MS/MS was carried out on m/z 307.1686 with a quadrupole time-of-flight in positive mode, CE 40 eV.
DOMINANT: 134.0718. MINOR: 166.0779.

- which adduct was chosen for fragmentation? [M+H]+
- Neutral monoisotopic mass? 306.1604
- Possible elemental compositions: C13H26N2O4S (0.0 ppm), C12H24FN4O2P (-2.5 ppm), C14H19FN6O (+2.9 ppm), C14H27O5P (+5.6 ppm), C15H24F2O4 (-9.6 ppm); 25 CHNOPSFCl formulas within 10 ppm
- Neutral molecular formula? C14H19FN6O
- Assign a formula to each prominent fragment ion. 134.0718 C7H8N3+
- Double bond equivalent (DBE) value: 8
- Elucidated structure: CCc1ncnc(NC2CCc3nc(COC)nn3C2)c1F
